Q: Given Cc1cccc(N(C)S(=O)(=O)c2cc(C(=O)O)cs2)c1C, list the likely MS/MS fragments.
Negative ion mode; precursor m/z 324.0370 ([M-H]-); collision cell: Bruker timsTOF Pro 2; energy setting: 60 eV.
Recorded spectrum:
mz_array = { 134.0976, 132.0822, 130.0666, 80.9798 };
intensity_array = { 100, 9, 24, 17 };
